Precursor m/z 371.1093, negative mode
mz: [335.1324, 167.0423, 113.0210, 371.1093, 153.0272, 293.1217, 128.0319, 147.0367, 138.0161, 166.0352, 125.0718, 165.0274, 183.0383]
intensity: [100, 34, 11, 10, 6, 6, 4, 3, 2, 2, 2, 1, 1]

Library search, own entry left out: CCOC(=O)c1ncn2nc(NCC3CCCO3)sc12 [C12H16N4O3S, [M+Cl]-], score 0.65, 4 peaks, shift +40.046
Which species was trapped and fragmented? [M+Cl]-
Candidate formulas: C16H18F2N4O2 (+0.3 ppm), C19H17FN4O (+3.7 ppm), C14H23F2N2O3P (-4.6 ppm); 29 CHNOPSFCl formulas within 5 ppm
Anyone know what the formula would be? C16H18F2N4O2
Determine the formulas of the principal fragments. 335.1324 C16H17F2N4O2-, 167.0423 C8H5F2N2-, 153.0272 C7H3F2N2-
Which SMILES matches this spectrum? CC(=O)N1CCC(NC(=O)Cn2cnc3cc(F)c(F)cc32)CC1
MS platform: Orbitrap ID-X
CE: NCE 20/30/60 merged
